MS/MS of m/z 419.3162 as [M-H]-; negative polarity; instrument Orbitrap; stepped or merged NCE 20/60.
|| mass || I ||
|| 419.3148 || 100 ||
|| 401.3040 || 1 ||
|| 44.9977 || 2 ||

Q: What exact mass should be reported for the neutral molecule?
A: 420.3240
Q: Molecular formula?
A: C26H44O4
Q: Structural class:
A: Steroids and steroid derivatives / Bile acids, alcohols and derivatives
Q: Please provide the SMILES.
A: CCC1C(O)C2C3CCC(C(C)CCC(=O)O)C3(C)CCC2C2(C)CCC(O)CC12
Q: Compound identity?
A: Obeticholic acid
